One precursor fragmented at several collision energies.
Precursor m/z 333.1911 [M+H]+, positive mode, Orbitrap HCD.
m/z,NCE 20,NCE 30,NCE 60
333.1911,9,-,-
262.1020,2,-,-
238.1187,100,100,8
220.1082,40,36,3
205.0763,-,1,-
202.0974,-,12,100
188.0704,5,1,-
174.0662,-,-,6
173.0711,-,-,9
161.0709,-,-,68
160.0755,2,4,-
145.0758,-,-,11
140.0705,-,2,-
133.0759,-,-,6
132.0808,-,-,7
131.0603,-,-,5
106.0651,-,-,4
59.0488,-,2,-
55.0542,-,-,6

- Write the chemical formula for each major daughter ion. 220.1082 C11H14N3O2+, 202.0974 C11H12N3O+, 161.0709 C9H9N2O+, 145.0758 C9H9N2+
- Formula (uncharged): C17H24N4O3
- Canonical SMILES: CC(=O)NCC1CCn2ncc(C(=O)N3CCOCC34CC4)c2C1
